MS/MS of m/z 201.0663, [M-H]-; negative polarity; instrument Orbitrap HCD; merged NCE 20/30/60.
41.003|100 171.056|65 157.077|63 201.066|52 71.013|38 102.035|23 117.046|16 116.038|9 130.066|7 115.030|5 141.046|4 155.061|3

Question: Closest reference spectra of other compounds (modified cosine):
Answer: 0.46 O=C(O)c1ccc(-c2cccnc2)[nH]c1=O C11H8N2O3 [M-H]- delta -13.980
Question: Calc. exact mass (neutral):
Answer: 202.0742
Question: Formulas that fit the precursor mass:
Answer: C8H14ClF3 (-0.2 ppm), C6H11ClN6 (+1.0 ppm), C6H10F4N2O (+3.2 ppm), C11H10N2O2 (-3.2 ppm)
Question: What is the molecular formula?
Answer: C11H10N2O2
Question: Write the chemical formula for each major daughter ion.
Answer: 171.056 C10H7N2O-; 157.077 C10H9N2-; 41.003 C2HO-
Question: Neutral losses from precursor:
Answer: CH2O (formaldehyde) to 171.056; CO2 (carbon dioxide) to 157.077
Question: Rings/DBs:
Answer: 8
Question: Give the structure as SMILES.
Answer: N#Cc1ccccc1N1CC(C(=O)O)C1
